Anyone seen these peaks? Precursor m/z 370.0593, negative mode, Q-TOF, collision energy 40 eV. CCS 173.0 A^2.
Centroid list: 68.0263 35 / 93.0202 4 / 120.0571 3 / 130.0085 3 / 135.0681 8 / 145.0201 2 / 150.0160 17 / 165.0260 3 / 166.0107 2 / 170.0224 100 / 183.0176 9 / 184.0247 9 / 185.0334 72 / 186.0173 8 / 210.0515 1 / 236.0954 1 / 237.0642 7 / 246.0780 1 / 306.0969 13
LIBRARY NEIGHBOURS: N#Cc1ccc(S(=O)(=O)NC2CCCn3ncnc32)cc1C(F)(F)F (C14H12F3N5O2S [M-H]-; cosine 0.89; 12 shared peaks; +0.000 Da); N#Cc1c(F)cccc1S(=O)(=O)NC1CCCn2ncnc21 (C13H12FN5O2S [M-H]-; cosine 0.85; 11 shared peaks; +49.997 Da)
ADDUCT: [M-H]-
FORMULA: C14H12F3N5O2S
SMILES: N#Cc1ccc(S(=O)(=O)NC2CCCn3ncnc32)c(C(F)(F)F)c1
